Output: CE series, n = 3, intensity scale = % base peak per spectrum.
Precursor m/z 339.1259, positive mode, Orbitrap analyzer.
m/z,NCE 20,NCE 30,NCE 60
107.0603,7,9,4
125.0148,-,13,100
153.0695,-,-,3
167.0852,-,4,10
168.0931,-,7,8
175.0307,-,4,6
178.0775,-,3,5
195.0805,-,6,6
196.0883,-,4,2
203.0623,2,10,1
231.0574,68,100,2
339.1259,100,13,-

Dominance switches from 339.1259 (C20H20ClN2O+) to 125.0148 (C7H6Cl+) across the collision energy range.
1. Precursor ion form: [M+H]+
2. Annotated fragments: 231.0574 C14H12ClO+; 203.0623 C13H12Cl+; 125.0148 C7H6Cl+
3. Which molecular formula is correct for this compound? C20H19ClN2O
4. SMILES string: Clc1ccc(COc2cccc(CNCc3ccccn3)c2)cc1
